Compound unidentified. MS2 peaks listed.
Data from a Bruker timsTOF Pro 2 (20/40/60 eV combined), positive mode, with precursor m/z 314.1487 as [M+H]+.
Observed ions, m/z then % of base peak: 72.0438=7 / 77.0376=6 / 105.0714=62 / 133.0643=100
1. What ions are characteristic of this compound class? 77.0376 = phenyl
2. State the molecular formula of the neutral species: C17H19N3O3
3. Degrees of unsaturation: 10
4. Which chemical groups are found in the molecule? amide; benzene ring
5. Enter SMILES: O=C(CCc1nc(C2CC2)no1)NC1CCOc2ccccc21
